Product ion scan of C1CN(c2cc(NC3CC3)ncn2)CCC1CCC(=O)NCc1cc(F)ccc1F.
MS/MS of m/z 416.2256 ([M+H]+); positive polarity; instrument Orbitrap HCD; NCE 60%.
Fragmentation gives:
strong (>30%): 127.0351 273.1709 163.0976
medium (5-30%): 151.0975 255.1603 57.0446 189.1132 416.2250 245.1396 107.0601 177.1133 201.1132 227.1290 217.1446 95.0853 105.0696
